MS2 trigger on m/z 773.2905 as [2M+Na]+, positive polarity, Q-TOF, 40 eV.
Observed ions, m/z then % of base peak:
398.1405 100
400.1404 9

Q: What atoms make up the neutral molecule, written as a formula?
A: C20H25NO4S
Q: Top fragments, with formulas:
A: 398.1405 C20H25NNaO4S+
